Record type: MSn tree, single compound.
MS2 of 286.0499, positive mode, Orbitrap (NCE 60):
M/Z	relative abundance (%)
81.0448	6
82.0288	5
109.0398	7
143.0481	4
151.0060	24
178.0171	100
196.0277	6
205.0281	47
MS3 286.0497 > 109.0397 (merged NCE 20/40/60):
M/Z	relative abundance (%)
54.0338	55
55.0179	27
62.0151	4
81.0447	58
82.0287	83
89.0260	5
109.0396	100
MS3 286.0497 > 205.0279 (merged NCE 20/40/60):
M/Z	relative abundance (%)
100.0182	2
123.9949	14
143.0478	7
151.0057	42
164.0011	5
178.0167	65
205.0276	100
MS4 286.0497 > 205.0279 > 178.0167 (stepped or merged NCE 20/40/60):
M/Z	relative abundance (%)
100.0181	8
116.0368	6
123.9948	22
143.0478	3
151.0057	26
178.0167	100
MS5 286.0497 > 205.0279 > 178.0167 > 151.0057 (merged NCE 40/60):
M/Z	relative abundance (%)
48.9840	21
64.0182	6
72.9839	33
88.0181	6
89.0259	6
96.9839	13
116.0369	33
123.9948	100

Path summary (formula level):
C13H9ClN5O+ -(C4H3NO)-> C9H6ClN4+ -(CHN)-> C8H5ClN3+ -(CHN)-> C7H4ClN2+
adduct	[M+H]+
formula	C13H8ClN5O
smiles	Nc1nc2ccc(Cl)cc2c2nc(-c3ccco3)nn12
